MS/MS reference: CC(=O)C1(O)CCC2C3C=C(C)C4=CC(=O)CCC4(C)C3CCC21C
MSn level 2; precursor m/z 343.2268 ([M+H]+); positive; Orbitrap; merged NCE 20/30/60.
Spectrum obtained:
- 30-100%: 97.0646 [C6H9O+], 187.1119 [C13H15O+], 209.1330 [C16H17+], 267.1751 [C19H23O+], 325.2171 [C22H29O2+], 343.2274 [C22H31O3+]
- 5-30%: 43.0178 [C2H3O+], 83.0490 [C5H7O+], 105.0697 [C8H9+], 175.1120 [C12H15O+], 183.1170 [C14H15+], 224.1567 [C17H20+]
